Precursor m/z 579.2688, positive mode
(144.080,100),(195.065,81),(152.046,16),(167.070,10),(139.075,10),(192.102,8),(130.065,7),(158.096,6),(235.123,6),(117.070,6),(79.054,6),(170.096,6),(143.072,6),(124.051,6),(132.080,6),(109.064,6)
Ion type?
[M+H]+
Formula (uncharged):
C32H38N2O8
Fingerprint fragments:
130.065 = indolylmethyl (quinolinium)
Metabolite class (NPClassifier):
Alkaloids; Tryptophan alkaloids; Yohimbine-like alkaloids
What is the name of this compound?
Deserpidine
Molecular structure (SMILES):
COC(=O)C1C2CC3c4[nH]c5ccccc5c4CCN3CC2CC(OC(=O)c2cc(OC)c(OC)c(OC)c2)C1OC
Detected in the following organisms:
Rauvolfia tetraphylla, Rauvolfia serpentina
MS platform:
Orbitrap ID-X
Energy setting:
NCE 60
